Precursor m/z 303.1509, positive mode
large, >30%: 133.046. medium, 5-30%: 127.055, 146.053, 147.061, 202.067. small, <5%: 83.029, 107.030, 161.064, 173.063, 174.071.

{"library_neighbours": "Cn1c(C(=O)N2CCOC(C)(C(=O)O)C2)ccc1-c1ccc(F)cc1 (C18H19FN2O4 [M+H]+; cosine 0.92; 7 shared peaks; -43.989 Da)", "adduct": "[M+H]+", "candidate_formulas": "C17H19FN2O2 (+1.9 ppm), C10H24F2N4S2 (+8.5 ppm), C14H23FN2O2S (-9.3 ppm); 31 CHNOPSFCl formulas within 10 ppm", "formula": "C17H19FN2O2", "fragments": "202.067 C12H9FNO+", "groups": "amide, alcohol, benzene ring, aryl fluoride", "smiles": "Cn1c(C(=O)NCC2(CO)CC2)ccc1-c1ccc(F)cc1", "name": "5-(4-fluorophenyl)-N-{[1-(hydroxymethyl)cyclopropyl]methyl}-1-methyl-1H-pyrrole-2-carboxamide", "instrument": "Bruker timsTOF Pro 2", "collision_energy": "60 eV", "ccs": "175.1"}
